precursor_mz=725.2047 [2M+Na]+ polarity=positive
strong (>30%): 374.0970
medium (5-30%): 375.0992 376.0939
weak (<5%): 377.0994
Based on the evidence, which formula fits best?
C16H21N3O2S2
Key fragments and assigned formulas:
374.0970 C16H21N3NaO2S2+
MS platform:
Bruker timsTOF Pro 2
CE:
40 eV
CCS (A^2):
253.7
